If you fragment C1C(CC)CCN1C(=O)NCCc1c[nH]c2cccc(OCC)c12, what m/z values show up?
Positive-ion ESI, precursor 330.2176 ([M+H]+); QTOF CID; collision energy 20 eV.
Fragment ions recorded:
100.1123 47
126.0918 12
176.1075 3
188.1075 100
231.1138 27
330.2182 65
CCS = 174.8
